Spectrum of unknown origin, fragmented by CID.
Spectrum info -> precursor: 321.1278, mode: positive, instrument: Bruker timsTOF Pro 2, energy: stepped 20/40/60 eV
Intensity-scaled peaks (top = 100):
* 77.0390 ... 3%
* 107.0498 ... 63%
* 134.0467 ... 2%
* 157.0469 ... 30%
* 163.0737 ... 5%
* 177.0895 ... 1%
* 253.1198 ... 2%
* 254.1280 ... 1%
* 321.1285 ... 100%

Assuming [M+H]+, subtracting the adduct gives 321.1278 - 1.0073 = 320.1205 Da for the neutral.
Accurate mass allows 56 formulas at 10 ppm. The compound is C14H14F2N6O (+2.5 ppm, 10 rings plus double bonds).
Peak-by-peak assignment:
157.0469 C8H7F2O+, loss of C6H8N6
107.0498 C7H7O+, loss of C7H8F2N6; hydroxybenzyl
77.0390 C6H5+, loss of C8H10F2N6O; phenyl
Matched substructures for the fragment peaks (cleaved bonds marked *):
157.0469 *Cc1ccc(OC(F)F)cc1
107.0498 *Cc1ccc(O*)cc1
77.0390 *c1ccc(*)cc1
ID: CN(Cc1ccc(OC(F)F)cc1)c1nc(N)nc2nc[nH]c12  FORMULA: C14H14F2N6O
